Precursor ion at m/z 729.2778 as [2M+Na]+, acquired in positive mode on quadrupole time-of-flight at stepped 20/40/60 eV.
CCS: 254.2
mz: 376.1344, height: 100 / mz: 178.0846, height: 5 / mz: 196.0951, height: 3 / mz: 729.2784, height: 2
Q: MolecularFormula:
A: C18H21F2NO4
Q: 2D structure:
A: C1(C(=O)N(CCC(=O)O)CC2CCCO2)CC1c1c(F)cccc1F
